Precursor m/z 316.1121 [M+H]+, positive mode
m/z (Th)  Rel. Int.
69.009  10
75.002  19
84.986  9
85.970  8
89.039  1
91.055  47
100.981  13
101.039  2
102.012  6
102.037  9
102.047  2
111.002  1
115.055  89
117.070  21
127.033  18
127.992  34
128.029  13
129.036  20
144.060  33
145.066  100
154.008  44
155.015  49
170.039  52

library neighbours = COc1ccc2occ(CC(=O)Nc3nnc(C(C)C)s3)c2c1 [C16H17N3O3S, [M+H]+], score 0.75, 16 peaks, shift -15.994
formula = C16H17N3O2S
fragments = 170.039 C6H8N3OS+; 154.008 C5H4N3OS+; 145.066 C10H9O+; 144.060 C5H10N3S+; 127.992 C3H2N3OS+; 117.070 C9H9+; 115.055 C9H7+; 91.055 C7H7+
groups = amide; benzene ring; furan
smiles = Cc1ccc2occ(CC(=O)Nc3nnc(C(C)C)s3)c2c1
instrument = Bruker timsTOF Pro 2
collision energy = 60 eV
ccs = 176.9
